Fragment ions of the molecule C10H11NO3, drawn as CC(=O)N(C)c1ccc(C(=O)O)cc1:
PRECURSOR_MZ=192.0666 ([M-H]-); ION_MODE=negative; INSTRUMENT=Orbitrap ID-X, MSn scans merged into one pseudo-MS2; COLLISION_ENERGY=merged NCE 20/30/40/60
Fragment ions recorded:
strong (>30%): 148.077 [C9H10NO-] 106.066 [C7H8N-]
medium (5-30%): 192.066 [C10H10NO3-] 92.050 [C6H6N-] 72.045 [C3H6NO-] 41.003 [C2HO-]
weak (<5%): 133.053 [C8H7NO-] 91.042 [C6H5N-]
